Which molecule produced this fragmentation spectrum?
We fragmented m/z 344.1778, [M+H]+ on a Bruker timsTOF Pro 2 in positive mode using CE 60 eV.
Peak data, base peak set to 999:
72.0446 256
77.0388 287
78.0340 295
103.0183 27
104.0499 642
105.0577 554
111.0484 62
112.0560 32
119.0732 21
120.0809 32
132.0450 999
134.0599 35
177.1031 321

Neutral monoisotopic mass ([M+H]+): 344.1778 - 1.0073 = 343.1705 Da
10 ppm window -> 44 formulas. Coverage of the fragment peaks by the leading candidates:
C16H23F2N3O3 -0.7 ppm, 100%
C12H22FN9S +0.7 ppm, 100%
C19H22FN3O2 +2.7 ppm, 100%
Both C19H22FN3O2 and C16H23F2N3O3 account for the product ions equally. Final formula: C19H22FN3O2 (+2.7 ppm, RDBE 10).
So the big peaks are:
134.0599 C8H8NO+, loss of C11H15FN2O
112.0560 C6H7FN+, loss of C13H16N2O2
111.0484 C6H6FN+, loss of C13H17N2O2
105.0577 C7H7N+, loss of C12H16FN2O2
104.0499 C7H6N+, loss of C12H17FN2O2
77.0388 C6H5+, loss of C13H18FN3O2; phenyl
72.0446 C3H6NO+, loss of C16H17FN2O
Substructure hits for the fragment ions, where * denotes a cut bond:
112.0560 *N(*)c1ccc(F)cc1
111.0484 *N(*)c1ccc(F)cc1
105.0577 *CNc1ccc(*)cc1
104.0499 *CNc1ccc(*)cc1
The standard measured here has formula C19H22FN3O2 and structure CCN(C(=O)CNc1ccc(C(=O)N(C)C)cc1)c1ccc(F)cc1.
